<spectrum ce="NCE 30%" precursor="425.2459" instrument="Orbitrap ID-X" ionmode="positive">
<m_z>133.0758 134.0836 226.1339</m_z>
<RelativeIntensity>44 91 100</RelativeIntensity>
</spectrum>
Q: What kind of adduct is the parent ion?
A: [M+H]+
Q: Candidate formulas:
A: C14H32N8O7 (-1.8 ppm), C26H28N6 (+2.5 ppm), C12H32ClF3N10O (-3.5 ppm); 40 CHNOPSFCl formulas within 5 ppm
Q: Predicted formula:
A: C26H28N6
Q: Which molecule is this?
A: TPEN
Q: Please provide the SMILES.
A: c1ccc(CN(CCN(Cc2ccccn2)Cc2ccccn2)Cc2ccccn2)nc1
